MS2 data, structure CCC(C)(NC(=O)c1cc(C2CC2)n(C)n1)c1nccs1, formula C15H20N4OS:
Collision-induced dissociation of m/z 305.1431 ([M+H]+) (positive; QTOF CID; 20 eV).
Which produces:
strong (>30%): 140.0538 [C7H10NS+]
medium (5-30%): 149.0718 [C8H9N2O+] 166.0983 [C8H12N3O+]
weak (<5%): 305.1436 [C15H21N4OS+]
